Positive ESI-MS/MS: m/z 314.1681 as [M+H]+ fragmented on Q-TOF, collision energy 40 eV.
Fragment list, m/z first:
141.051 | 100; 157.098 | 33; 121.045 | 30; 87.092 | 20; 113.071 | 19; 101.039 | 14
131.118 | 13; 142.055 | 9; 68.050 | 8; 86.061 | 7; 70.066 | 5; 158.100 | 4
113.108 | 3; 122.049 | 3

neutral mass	313.1602
precursor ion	C15H22F2N3O2+
diagnostic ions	70.066 = pyrrolinium (proline/pyrrolidine immonium)
formula	C15H21F2N3O2
name	(3S,4S)-N-[(1R)-1-(2,4-difluorophenyl)ethyl]-3-(dimethylamino)-4-hydroxypyrrolidine-1-carboxamide
smiles	C(=O)(NC(C)c1ccc(F)cc1F)N1CC(O)C(N(C)C)C1
